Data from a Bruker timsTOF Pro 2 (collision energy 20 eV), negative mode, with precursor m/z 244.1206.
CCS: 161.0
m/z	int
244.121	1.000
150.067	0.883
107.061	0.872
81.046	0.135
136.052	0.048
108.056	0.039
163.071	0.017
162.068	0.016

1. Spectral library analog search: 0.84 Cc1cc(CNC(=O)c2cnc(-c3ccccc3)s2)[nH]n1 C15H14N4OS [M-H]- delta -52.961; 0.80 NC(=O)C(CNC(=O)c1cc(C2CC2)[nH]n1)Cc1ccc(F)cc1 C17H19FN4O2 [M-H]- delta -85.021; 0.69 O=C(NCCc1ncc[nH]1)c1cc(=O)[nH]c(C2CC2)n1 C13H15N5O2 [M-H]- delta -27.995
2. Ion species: [M-H]-
3. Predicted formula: C12H15N5O
4. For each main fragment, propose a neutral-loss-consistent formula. 150.067 C7H8N3O-; 136.052 C6H6N3O-; 108.056 C5H6N3-; 107.061 C6H7N2-; 81.046 C4H5N2-
5. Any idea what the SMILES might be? Cc1ncc(C(=O)NCc2c[nH]nc2C)c(C)n1
